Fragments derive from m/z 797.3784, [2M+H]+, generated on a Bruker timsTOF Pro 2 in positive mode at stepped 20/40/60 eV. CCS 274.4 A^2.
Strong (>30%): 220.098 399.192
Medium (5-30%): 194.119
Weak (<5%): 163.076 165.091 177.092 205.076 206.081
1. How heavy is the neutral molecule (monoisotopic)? 398.1842
2. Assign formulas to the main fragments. 399.192 C22H27N2O5+; 220.098 C12H14NO3+; 194.119 C11H16NO2+; 165.091 C10H13O2+; 163.076 C10H11O2+
3. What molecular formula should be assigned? C22H26N2O5
4. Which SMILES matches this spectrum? COc1cc2c(cc1OC)CN(C(=O)NCCc1ccc3c(c1)OCCO3)CC2
